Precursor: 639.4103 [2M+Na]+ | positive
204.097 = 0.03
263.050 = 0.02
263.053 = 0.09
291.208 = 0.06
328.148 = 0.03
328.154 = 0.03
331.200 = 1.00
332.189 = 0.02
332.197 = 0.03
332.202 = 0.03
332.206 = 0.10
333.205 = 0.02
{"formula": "C17H28N2O3", "fragments": "331.200 C17H28N2NaO3+", "smiles": "CC(C(=O)N1CCCC1C1CCCCC1O)C1CCC(=O)N1", "instrument": "Bruker timsTOF Pro 2", "collision_energy": "60 eV", "ccs": "242.4"}
